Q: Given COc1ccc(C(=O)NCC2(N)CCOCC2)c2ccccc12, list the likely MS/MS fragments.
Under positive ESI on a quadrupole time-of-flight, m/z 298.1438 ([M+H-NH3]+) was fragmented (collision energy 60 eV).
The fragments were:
77.0385 4
114.0462 50
127.0549 100
129.0688 9
142.0419 68
157.0649 57
185.0602 19
Ion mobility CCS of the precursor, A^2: 169.5
